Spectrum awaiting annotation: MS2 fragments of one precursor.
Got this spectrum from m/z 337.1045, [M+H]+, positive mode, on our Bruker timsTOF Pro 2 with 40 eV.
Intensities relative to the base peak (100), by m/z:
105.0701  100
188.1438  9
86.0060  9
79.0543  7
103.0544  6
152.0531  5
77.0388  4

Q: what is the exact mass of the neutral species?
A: 336.0966
Q: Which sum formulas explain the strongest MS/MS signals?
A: 105.0701 C8H9+, 86.0060 C3H4NS+, 79.0543 C6H7+
Q: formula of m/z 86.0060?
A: C3H4NS+
Q: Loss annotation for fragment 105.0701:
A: C8H12N2O2S2
Q: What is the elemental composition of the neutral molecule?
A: C16H20N2O2S2
Q: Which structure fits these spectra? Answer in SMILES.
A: O=S(=O)(CCc1ccccc1)N1CCCCC1c1nccs1
Q: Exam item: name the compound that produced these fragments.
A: 1-(2-phenylethanesulfonyl)-2-(1,3-thiazol-2-yl)piperidine
